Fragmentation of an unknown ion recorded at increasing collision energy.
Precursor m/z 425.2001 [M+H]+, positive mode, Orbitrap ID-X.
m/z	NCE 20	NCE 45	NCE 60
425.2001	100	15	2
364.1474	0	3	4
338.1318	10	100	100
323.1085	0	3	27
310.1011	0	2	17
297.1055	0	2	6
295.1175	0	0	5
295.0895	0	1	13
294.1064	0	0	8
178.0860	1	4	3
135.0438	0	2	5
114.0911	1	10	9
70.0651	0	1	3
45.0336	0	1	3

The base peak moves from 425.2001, C23H29N4O2S+, at the lowest energy to 338.1318, C19H20N3OS+, at the highest.
Formula	C23H28N4O2S
Smiles	C(CO)N1CCN(c2nc(-c3ccc(OC)cc3)nc3sc4c(c23)CCCC4)CC1
